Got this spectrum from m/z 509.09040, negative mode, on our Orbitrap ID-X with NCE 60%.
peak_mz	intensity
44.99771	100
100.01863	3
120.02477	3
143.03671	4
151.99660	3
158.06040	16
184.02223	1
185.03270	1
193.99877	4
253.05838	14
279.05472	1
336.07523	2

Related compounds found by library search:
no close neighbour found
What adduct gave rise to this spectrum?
[M+HCOO]-
Molecular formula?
C21H16F4N4O2S
Into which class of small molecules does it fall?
Imidazolidines
What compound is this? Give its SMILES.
CNC(=O)c1ccc(N2C(=S)N(c3ccc(C#N)c(C(F)(F)F)c3)C(=O)C2(C)C)cc1F
Best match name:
Enzalutamide
